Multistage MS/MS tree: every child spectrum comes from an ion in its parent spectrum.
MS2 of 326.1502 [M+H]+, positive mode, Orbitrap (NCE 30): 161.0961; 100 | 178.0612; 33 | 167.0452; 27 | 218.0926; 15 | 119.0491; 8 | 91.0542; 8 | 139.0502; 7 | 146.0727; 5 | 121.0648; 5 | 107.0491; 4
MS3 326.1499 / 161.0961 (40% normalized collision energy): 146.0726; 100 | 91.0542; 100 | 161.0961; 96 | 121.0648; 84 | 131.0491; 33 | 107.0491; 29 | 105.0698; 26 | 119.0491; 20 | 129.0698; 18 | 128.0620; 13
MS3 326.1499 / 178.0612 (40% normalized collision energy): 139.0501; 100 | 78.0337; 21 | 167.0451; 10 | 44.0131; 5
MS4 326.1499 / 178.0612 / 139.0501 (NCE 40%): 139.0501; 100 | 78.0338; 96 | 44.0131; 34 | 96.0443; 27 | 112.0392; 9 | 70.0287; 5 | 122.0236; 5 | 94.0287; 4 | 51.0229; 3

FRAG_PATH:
C18H20N3O3+, minus C7H7N3O2 gives C11H13O+
C18H20N3O3+, minus C10H12O gives C8H8N3O2+, minus C2HN gives C6H7N2O2+
Question: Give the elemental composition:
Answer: C18H19N3O3
Question: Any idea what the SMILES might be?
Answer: COc1ccc(C2CCN(C(=O)c3ccc(C(N)=O)cn3)C2)cc1
